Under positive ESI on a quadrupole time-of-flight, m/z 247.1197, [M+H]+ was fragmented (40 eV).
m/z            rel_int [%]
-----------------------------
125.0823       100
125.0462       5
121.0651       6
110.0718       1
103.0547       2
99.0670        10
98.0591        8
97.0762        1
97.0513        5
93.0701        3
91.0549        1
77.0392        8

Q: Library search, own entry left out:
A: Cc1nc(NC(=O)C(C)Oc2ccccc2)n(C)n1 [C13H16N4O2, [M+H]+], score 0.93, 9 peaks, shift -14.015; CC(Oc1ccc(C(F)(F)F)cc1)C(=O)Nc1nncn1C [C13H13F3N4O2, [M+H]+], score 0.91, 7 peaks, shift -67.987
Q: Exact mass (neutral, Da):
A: 246.1117
Q: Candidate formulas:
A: C12H14N4O2 (+3.0 ppm), C10H19N2O3P (-3.7 ppm), C7H14F4N4O (+8.3 ppm); 11 CHNOPSFCl formulas within 10 ppm
Q: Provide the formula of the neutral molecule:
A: C12H14N4O2
Q: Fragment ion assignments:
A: 125.0823 C5H9N4+; 99.0670 C3H7N4+; 77.0392 C6H5+
Q: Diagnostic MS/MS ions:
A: 77.0392 = phenyl
Q: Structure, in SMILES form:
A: CC(Oc1ccccc1)C(=O)Nc1nncn1C
